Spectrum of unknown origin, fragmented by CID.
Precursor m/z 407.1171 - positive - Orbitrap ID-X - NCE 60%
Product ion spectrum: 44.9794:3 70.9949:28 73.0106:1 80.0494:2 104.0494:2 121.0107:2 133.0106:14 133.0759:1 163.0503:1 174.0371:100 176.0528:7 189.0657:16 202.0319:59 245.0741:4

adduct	[M+H]+
precursor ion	C21H19N4O3S+
formula	C21H18N4O3S
smiles	Cc1nc(-c2ccccc2)sc1C(=O)NCCn1nc(-c2ccco2)ccc1=O
